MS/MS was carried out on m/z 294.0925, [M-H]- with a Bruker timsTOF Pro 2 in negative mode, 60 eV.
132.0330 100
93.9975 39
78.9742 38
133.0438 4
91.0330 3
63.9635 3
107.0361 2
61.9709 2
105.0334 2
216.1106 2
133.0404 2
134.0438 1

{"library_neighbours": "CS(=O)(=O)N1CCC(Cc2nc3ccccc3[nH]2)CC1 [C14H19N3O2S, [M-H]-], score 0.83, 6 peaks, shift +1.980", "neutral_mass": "295.0991", "candidate_formulas": "C13H17N3O3S (+2.4 ppm), C6H17F3N5O3P (-7.9 ppm), C13H14FN3O4 (+10.0 ppm); 35 CHNOPSFCl formulas within 10 ppm", "formula": "C13H17N3O3S", "fragments": "133.0438 C4H9N2OS-, 132.0330 C7H4N2O-, 93.9975 CH4NO2S-, 91.0330 C2H7N2S-, 78.9742 HNO2S-", "rdbe": "7", "smiles": "CS(=O)(=O)NC1CCCN(c2nc3ccccc3o2)C1"}
